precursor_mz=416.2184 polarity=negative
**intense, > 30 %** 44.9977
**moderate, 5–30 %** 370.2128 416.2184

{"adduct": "[M+HCOO]-", "formula": "C21H29N3O3", "smiles": "CC(=O)NCC12CC(C(=O)NCCc3ccccc3)(C1)C1(CCNCC1)O2", "instrument": "Orbitrap ID-X", "collision_energy": "NCE 15"}
